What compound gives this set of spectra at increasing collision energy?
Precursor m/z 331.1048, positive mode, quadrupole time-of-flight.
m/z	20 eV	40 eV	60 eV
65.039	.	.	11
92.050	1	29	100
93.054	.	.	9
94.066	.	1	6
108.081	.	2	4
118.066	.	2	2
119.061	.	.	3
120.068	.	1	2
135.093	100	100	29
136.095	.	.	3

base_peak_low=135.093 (C8H11N2+); base_peak_high=92.050 (C6H6N+)
{"adduct": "[M+H]+", "formula": "C16H18N4S2", "smiles": "c1(N(C)C)ncccc1CNCc1csc(-c2cccs2)n1"}
